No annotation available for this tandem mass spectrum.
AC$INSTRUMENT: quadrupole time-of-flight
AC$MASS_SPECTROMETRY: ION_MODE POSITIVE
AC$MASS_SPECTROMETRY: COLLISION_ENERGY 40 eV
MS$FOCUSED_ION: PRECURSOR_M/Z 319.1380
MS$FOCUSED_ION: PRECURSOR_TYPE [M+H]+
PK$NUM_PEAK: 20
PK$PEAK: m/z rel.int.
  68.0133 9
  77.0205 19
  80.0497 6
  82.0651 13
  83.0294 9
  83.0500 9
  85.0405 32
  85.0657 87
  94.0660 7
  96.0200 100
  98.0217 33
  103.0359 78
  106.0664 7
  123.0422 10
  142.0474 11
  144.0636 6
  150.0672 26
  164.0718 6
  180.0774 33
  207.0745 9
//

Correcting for [M+H]+, the parent compound comes out at 319.1380 - 1.0073 = 318.1307 Da.
Elemental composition C13H17F3N4O2 (+1.1 ppm, RDBE 6), picked from 46 formulas within 10 ppm.
Fragment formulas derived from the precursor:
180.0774 C8H10N3O2+, loss of C5H8F3N
123.0422 C5H6F3+, loss of C8H12N4O2
103.0359 C5H5F2+, loss of C8H13FN4O2
98.0217 C2H3F3N+, loss of C11H15N3O2
85.0657 C5H9O+, loss of C8H9F3N4O
83.0500 C5H7O+, loss of C8H11F3N4O
83.0294 C5H4F+, loss of C8H14F2N4O2
82.0651 C5H8N+, loss of C8H10F3N3O2
77.0205 C3H3F2+, loss of C10H15FN4O2
Rough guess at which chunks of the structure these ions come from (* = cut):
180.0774 *C(=O)c1cn(C2CCOCC2)nn1
123.0422 *C(C1CC1)C(F)(F)F
98.0217 *NC(*)C(F)(F)F
85.0657 *C1CCOCC1
It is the C13H17F3N4O2 compound drawn as O=C(NC(C1CC1)C(F)(F)F)c1cn(C2CCOCC2)nn1.
